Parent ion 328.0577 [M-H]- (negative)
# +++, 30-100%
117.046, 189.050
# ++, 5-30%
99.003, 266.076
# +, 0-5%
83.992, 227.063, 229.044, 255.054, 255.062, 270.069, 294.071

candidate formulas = C13H13F2N3O3S (+1.2 ppm), C16H15N3OS2 (-2.1 ppm), C10H13Cl2N9 (-6.4 ppm), C15H20ClNOS2 (-7.6 ppm); 84 CHNOPSFCl formulas within 10 ppm
formula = C16H15N3OS2
smiles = Cc1csc(-c2ccc(NC(=O)CCc3nccs3)cc2)n1
instrument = Bruker timsTOF Pro 2
collision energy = 40 eV
ccs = 183.9
